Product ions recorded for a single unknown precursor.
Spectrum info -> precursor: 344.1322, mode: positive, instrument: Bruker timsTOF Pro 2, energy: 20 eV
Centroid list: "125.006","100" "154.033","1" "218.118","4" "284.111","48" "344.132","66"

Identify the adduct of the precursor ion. [M+H]+
Monoisotopic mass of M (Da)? 343.1242
What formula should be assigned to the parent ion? C19H22NO3S+
Top-ranked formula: C19H21NO3S
Rings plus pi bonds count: 10
Structure, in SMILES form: COC(=O)C1(c2ccccc2)CCN(C(=O)c2ccc(C)s2)CC1
